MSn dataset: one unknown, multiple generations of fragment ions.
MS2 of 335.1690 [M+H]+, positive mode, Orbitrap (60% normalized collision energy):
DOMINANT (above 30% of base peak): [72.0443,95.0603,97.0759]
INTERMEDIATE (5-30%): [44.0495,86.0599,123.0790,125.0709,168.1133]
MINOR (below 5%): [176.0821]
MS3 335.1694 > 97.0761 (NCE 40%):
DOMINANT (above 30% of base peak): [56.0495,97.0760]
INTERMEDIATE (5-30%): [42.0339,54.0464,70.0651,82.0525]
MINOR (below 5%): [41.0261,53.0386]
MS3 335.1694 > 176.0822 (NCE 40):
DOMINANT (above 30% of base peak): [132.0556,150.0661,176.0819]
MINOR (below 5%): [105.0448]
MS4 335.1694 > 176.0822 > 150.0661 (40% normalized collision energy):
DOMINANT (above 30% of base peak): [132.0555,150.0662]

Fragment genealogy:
C14H22F3N4O2+ -(C9H13F3N2O2)-> C5H9N2+
C14H22F3N4O2+ -(C5H12F3NO)-> C9H10N3O+ -(C2H2)-> C7H8N3O+
Deduce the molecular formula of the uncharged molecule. C14H21F3N4O2
SMILES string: CC(C)C(NC(=O)N1CCOC(c2ccnn2C)C1)C(F)(F)F
Library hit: 2-(1-methyl-1H-pyrazol-5-yl)-N-[(2S)-1,1,1-trifluoro-3-methylbutan-2-yl]morpholine-4-carboxamide
